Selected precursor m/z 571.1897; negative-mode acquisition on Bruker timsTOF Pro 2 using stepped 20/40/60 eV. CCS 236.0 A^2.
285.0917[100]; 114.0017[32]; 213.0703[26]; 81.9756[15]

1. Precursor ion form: [2M-H]-
2. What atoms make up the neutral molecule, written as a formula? C12H18N2O4S
3. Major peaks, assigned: 285.0917 C12H17N2O4S-; 213.0703 C9H13N2O2S-; 114.0017 C4H4NOS-; 81.9756 C3NS-
4. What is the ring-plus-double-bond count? 5
5. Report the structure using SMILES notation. COc1cc(C(=O)N(CCC(=O)O)CC(C)C)sn1
